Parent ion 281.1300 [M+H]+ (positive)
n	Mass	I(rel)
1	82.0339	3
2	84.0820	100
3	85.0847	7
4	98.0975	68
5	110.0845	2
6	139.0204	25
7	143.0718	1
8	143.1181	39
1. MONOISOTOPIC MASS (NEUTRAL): 280.1223
2. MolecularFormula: C14H17FN2O3
3. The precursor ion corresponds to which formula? C14H18FN2O3+
4. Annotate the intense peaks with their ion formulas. 143.1181 C7H15N2O+, 139.0204 C7H4FO2+, 98.0975 C6H12N+, 84.0820 C5H10N+
5. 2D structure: CN(C(=O)c1c(O)cccc1F)C1CCCCNC1=O
6. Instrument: Bruker timsTOF Pro 2
7. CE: 40 eV
8. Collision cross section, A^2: 158.7
